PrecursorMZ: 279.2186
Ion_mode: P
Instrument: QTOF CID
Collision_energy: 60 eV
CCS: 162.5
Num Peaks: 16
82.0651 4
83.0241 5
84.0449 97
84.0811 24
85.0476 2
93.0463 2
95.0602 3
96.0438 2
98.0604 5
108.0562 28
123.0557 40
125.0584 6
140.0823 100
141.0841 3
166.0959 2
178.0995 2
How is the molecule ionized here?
[M+H]+
Main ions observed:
140.0823 C6H10N3O+, 125.0584 C5H7N3O+, 123.0557 C6H7N2O+, 108.0562 C5H6N3+, 95.0602 C5H7N2+, 84.0811 C5H10N+, 82.0651 C5H8N+
Key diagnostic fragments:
84.0811 = tetrahydropyridinium (piperidine type)
Formula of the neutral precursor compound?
C15H26N4O
Total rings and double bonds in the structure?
5
Resolved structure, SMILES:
COc1cc(C)nc(NC2CCN(C(C)(C)C)CC2)n1
